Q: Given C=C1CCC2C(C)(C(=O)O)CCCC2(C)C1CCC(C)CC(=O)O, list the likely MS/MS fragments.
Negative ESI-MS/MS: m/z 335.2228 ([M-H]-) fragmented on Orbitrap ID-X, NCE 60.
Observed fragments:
M/Z	height (%)	assignment
335.2210	100	C20H31O4-
317.2099	24	C20H29O3-
44.9979	22	CHO2-
275.1994	18	C18H27O2-
205.1229	11	C13H17O2-
